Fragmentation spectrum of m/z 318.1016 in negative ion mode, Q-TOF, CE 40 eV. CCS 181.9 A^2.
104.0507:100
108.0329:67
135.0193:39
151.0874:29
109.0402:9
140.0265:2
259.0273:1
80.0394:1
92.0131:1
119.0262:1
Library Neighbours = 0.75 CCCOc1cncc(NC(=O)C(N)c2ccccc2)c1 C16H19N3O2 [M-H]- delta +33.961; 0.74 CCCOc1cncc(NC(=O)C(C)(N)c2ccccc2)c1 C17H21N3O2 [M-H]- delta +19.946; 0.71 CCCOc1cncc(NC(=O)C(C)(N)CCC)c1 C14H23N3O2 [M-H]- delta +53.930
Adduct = [M-H]-
Formula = C16H18ClN3O2
Groups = amide; primary amine; benzene ring; pyridine; aryl chloride
Smiles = CCCOc1cncc(NC(=O)C(N)c2cccc(Cl)c2)c1
